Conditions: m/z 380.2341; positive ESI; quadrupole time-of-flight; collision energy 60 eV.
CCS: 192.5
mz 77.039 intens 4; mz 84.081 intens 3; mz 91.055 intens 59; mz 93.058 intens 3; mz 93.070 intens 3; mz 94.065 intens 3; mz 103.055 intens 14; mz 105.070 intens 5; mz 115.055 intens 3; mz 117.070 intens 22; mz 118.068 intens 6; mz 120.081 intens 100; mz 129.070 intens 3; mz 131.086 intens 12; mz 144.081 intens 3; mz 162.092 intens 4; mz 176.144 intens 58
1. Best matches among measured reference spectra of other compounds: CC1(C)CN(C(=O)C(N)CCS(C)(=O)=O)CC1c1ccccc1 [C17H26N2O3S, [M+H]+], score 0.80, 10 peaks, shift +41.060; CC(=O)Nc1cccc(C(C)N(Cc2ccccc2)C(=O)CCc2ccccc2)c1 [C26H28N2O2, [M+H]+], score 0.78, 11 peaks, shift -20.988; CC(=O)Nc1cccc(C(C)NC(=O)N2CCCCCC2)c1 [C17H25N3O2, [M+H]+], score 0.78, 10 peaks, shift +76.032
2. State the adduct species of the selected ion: [M+H]+
3. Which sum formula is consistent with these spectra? C23H29N3O2
4. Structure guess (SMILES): CC(=O)Nc1cccc(C(C)NC(=O)N2CCC(Cc3ccccc3)CC2)c1
